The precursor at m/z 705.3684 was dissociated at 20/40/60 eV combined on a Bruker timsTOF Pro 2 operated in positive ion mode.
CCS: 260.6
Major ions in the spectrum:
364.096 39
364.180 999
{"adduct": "[2M+Na]+", "formula": "C20H24FN3O", "precursor_ion": "C40H48F2N6NaO2+"}
